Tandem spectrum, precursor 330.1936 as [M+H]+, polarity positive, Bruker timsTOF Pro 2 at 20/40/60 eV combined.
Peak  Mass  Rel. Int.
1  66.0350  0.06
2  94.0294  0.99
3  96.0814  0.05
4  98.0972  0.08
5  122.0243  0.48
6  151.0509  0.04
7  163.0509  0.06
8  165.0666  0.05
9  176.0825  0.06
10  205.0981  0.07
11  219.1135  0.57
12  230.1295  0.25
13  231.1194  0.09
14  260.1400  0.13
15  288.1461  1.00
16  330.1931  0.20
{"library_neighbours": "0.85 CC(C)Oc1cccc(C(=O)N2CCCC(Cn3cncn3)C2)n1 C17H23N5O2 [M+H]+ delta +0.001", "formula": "C17H23N5O2", "fragments": "288.1461 C14H18N5O2+, 219.1135 C12H15N2O2+, 122.0243 C6H4NO2+, 98.0972 C6H12N+, 94.0294 C5H4NO+", "neutral_losses": "C3H6 (propene) to 288.1461", "smiles": "CC(C)Oc1cccc(C(=O)N2CCCC(Cn3ccnn3)C2)n1"}
